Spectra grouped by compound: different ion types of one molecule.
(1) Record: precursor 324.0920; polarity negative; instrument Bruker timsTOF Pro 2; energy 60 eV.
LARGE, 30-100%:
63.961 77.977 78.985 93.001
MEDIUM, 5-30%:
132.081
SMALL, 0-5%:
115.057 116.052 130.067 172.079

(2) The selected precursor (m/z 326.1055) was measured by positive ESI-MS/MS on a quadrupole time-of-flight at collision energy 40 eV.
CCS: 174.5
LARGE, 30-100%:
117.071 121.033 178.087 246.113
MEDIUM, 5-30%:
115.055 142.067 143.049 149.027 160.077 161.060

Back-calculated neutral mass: 325.0993 from 324.0920 as [M-H]-, 325.0982 from 326.1055 as [M+H]+.
Q: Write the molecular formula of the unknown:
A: C15H19NO5S
Q: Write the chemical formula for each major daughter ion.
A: from the [M-H]- precursor, 132.081 C9H10N-; 93.001 C2H5O2S-; 78.985 CH3O2S-; 77.977 CH2O2S-; 63.961 O2S-
Q: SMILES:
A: c12c(cccc1C(=O)O)CN(C(=O)CCCS(C)(=O)=O)CC2
